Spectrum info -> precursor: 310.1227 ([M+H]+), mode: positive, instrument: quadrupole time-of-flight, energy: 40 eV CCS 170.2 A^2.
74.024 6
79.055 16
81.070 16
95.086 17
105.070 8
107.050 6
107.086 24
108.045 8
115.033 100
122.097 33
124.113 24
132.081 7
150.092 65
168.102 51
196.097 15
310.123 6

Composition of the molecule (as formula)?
C14H19N3O3S
Inferred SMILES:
CCc1nnsc1C(=O)N1C(C(=O)O)CC2CCCCC21
